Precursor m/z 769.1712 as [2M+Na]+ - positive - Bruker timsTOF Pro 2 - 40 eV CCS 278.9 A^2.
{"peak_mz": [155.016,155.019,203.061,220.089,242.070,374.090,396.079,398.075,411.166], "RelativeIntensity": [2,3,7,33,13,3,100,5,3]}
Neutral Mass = 373.0896
Formula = C18H16FN3O3S
Fragments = 396.079 C18H16FN3NaO3S+, 242.070 C11H10FN3NaO+
Smiles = Cc1cc(F)ccc1-n1ccc(C(=O)NC(CC(=O)O)c2ccsc2)n1
